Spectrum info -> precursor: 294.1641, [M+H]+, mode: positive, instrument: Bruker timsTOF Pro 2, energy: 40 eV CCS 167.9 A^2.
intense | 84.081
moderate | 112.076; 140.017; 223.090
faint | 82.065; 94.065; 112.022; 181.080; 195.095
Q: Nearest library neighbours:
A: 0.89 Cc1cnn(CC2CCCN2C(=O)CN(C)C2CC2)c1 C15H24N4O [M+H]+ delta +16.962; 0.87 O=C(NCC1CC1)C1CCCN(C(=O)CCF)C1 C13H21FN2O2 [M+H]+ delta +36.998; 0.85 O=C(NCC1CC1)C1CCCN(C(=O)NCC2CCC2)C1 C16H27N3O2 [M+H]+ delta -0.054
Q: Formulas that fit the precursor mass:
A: C15H23N3OS (+2.2 ppm), C12H21F6N (-3.4 ppm), C14H25ClFNO2 (+3.5 ppm); 18 CHNOPSFCl formulas within 10 ppm
Q: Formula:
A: C15H23N3OS
Q: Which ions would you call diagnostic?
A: 84.081 = tetrahydropyridinium (piperidine type)
Q: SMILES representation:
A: Cc1csc(C2CCCCN2C(=O)CN(C)C2CC2)n1
Q: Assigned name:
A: 2-[cyclopropyl(methyl)amino]-1-[2-(4-methyl-1,3-thiazol-2-yl)piperidin-1-yl]ethan-1-one
